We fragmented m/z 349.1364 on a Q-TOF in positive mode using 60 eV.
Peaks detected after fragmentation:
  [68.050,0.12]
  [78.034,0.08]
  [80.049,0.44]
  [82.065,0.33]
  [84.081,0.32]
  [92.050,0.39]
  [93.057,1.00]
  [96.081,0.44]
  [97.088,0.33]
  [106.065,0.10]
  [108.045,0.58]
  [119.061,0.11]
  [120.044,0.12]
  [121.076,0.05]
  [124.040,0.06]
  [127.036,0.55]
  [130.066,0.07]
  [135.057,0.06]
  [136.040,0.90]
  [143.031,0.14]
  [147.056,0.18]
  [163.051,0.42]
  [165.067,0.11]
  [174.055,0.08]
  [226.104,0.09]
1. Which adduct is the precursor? [M+H]+
2. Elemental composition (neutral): C18H18F2N2O3
3. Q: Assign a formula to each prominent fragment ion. 136.040 C7H6NO2+, 127.036 C7H5F2+, 108.045 C6H6NO+, 93.057 C6H7N+, 80.049 C5H6N+
4. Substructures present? carboxylic acid; tertiary amine; benzene ring; pyridine; piperidine; aryl fluoride
5. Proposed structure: O=C(O)c1cccnc1CN1CCC(Oc2ccc(F)cc2F)CC1
